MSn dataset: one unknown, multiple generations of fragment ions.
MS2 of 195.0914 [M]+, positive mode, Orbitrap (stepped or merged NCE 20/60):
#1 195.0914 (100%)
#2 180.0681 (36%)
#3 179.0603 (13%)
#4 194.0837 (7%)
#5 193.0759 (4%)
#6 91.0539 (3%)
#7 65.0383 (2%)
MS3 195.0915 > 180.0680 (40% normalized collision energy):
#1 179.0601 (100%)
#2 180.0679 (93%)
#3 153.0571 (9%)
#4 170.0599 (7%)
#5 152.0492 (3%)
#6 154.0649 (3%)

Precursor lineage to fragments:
C13H11N2+ -(CH3)-> C12H8N2+
{"formula": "C13H11N2+", "smiles": "C[n+]1c2ccccc2nc2ccccc21", "name": "5-methylphenazin-5-ium"}
